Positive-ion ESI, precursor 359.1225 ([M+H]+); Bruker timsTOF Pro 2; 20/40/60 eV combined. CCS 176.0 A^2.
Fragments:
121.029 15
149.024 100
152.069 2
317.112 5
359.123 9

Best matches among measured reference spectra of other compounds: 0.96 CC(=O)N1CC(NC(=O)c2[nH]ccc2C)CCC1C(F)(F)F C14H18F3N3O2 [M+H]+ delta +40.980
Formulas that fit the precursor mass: C18H21ClF2O3 (+1.4 ppm), C16H17F3N2O4 (+3.3 ppm), C11H15F5N6O2 (-6.8 ppm), C13H18N4O8 (+7.7 ppm), C11H16ClFN10O (-8.1 ppm); 99 CHNOPSFCl formulas within 10 ppm
State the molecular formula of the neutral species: C16H17F3N2O4
Main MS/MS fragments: 317.112 C14H16F3N2O3+, 121.029 C7H5O2+
Tentative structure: CC(=O)N1CC(NC(=O)c2ccc3c(c2)OCO3)CCC1C(F)(F)F
Proper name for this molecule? N-[1-acetyl-6-(trifluoromethyl)piperidin-3-yl]-1,3-dioxaindane-5-carboxamide
